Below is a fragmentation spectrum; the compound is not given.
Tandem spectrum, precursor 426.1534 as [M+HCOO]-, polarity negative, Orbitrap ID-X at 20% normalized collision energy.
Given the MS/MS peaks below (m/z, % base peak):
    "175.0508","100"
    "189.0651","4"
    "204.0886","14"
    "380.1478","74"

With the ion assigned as [M+HCOO]-, the free molecule has mass 426.1534 - 44.9982 = 381.1552.
Elemental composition C18H19N7O3 (+0.7 ppm, RDBE 13), picked from 42 formulas within 5 ppm.
Formulas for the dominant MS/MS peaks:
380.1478 C18H18N7O3-, loss of formic acid from the adduct (CH2O2)
204.0886 C9H10N5O-, loss of C10H10N2O4
189.0651 C8H7N5O-, loss of C11H13N2O4
175.0508 C9H7N2O2-, loss of C10H13N5O3
Likely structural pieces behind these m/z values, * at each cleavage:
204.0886 *Nc1ccc(OC)c(-n2nnnc2C)c1
175.0508 *C(=O)NCc1cccc(C(N)=O)c1
Correct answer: COc1ccc(NC(=O)NCc2cccc(C(N)=O)c2)cc1-n1nnnc1C with formula C18H19N7O3
